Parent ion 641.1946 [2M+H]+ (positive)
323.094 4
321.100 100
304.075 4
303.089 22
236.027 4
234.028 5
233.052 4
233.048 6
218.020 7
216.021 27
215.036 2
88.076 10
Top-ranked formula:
C16H17ClN2O3
Fragment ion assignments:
321.100 C16H18ClN2O3+, 303.089 C16H16ClN2O2+, 233.048 C12H10ClN2O+, 216.021 C12H7ClNO+, 88.076 C4H10NO+
Inferred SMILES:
CC(CO)(CO)NC(=O)c1cc(-c2ccccn2)ccc1Cl
Which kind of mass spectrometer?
Bruker timsTOF Pro 2
Energy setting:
40 eV
Collision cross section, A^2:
234.5
